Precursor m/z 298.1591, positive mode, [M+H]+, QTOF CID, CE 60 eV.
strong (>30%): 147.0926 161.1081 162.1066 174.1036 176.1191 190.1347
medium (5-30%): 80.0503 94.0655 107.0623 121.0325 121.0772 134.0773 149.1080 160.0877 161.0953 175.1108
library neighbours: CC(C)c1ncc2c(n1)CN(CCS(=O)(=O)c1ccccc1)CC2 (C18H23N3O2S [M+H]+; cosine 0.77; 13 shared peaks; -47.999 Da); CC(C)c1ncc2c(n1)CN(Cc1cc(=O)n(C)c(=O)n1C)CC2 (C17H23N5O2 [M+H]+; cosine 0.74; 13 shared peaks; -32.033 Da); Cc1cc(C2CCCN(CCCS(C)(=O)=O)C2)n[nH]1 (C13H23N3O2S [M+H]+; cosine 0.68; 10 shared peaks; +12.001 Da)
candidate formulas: C14H23N3O2S (+2.4 ppm), C13H28ClNO2S (-3.7 ppm), C15H24NO3P (+8.2 ppm), C11H27N3O2S2 (-8.9 ppm), C9H21F2N7S (-9.8 ppm); 21 CHNOPSFCl formulas within 10 ppm
formula: C14H23N3O2S
smiles: CC(C)c1ncc2c(n1)CN(CCCS(C)(=O)=O)CC2
